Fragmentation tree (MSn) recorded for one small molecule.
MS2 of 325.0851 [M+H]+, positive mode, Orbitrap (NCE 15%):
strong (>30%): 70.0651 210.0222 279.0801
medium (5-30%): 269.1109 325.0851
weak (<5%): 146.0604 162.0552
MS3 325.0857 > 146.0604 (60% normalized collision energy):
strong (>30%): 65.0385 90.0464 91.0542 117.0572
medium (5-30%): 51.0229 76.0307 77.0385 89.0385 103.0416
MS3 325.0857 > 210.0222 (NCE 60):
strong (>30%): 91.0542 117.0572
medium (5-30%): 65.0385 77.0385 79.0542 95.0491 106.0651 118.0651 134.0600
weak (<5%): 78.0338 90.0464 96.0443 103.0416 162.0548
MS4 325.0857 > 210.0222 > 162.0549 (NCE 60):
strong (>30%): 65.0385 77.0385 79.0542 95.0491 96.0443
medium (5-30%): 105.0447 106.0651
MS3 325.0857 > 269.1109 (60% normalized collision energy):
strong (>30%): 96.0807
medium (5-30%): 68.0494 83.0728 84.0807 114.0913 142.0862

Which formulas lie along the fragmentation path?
C14H17N2O5S+ -(C5H9NO4S)-> C9H8NO+
C14H17N2O5S+ -(C5H9NO2)-> C9H8NO3S+ -(OS)-> C9H8NO2+
FORMULA	C14H16N2O5S
SMILES	c1cc(S(=O)(=O)N2CCCC2C(=O)O)cc2c1N(C)C(=O)C2
